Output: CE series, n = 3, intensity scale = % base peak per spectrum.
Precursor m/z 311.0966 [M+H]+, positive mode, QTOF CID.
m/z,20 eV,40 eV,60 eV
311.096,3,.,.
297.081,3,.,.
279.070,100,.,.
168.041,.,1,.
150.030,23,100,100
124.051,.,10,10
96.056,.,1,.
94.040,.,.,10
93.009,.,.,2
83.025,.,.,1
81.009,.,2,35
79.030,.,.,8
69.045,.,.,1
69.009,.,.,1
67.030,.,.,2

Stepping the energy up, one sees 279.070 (C9H10F3N4O3+) lose its lead to 150.030 (C6H4N3O2+).
1. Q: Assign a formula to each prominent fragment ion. 279.070 C9H10F3N4O3+; 150.030 C6H4N3O2+; 81.009 C3HN2O+
2. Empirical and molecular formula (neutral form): C10H13F3N4O4
3. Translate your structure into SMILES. COC(=O)c1cc(NC(=O)NCC(O)C(F)(F)F)n(C)n1
